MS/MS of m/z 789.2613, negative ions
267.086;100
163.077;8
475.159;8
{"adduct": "[M+HCOO]-", "formula": "C37H44O16", "fragments": "475.159 C24H27O10-, 267.086 C13H15O6-, 163.077 C10H11O2-", "smiles": "CC(=O)OC(C)C(O)(Cc1ccc(O)cc1)C(=O)OC(C)C(O)(Cc1ccc(O)cc1)C(=O)OCc1ccc(OC2OC(CO)C(O)C(O)C2O)cc1", "instrument": "Orbitrap ID-X", "collision_energy": "20% (normalized)"}
